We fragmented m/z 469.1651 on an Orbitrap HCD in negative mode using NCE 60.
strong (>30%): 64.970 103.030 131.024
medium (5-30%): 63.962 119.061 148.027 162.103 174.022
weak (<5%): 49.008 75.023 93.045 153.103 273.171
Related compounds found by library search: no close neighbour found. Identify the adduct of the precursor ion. [M-H]-. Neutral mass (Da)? 470.1736. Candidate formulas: C19H36Cl2F3O3P (-1.6 ppm), C17H24ClF5N8 (-1.9 ppm), C22H26N6O4S (-2.7 ppm), C17H29F3N6O2S2 (-4.6 ppm); 149 CHNOPSFCl formulas within 5 ppm. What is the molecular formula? C22H26N6O4S. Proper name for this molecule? 1-(1-{[5-(1H-PYRAZOL-5-YL)FURAN-2-YL]SULFONYL}PIPERIDINE-4-CARBONYL)-4-(PYRIDIN-2-YL)PIPERAZINE. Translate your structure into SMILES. O=C(C1CCN(S(=O)(=O)c2ccc(-c3ccn[nH]3)o2)CC1)N1CCN(c2ccccn2)CC1.
